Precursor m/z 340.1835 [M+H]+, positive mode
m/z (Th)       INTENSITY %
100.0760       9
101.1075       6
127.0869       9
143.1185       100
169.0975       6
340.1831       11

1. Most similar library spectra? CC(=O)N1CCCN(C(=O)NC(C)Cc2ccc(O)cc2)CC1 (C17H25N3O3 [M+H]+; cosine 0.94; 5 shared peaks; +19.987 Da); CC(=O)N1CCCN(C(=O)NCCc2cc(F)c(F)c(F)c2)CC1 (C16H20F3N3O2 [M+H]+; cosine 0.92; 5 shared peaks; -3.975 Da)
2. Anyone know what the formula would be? C17H23F2N3O2
3. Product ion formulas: 169.0975 C8H13N2O2+; 143.1185 C7H15N2O+; 127.0869 C6H11N2O+; 101.1075 C5H13N2+; 100.0760 C5H10NO+
4. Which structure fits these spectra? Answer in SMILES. CC(=O)N1CCCN(C(=O)NCC(C)c2ccc(F)c(F)c2)CC1
5. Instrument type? Bruker timsTOF Pro 2
6. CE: 20 eV
7. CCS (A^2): 170.7
